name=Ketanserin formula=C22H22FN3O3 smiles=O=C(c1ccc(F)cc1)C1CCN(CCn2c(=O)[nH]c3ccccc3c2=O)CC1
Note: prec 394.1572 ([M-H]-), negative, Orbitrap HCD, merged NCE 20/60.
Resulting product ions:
S, >30%: 394.1553 [C22H21FN3O3-]
M, 5-30%: 41.9981 [CNO-] 116.0376 [C7H4N2-] 160.0275 [C8H4N2O2-] 161.0353 [C8H5N2O2-] 174.0431 [C9H6N2O2-]
W, <5%: 118.0294
